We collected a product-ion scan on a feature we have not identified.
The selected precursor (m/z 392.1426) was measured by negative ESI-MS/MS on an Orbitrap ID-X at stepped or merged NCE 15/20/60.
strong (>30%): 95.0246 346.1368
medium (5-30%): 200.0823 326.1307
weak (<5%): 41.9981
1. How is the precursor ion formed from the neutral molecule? [M+HCOO]-
2. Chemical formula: C18H19F2N3O2
3. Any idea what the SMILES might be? O=C(Nc1cccc(Cn2cccnc2=O)c1)C1CCCC(F)(F)C1
